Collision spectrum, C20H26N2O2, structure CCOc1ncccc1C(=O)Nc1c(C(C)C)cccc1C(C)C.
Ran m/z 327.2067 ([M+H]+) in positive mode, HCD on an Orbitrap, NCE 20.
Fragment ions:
285.1602[1.000];
327.2064[0.834];
150.0548[0.683];
243.1129[0.163];
257.1285[0.050];
299.1759[0.039]
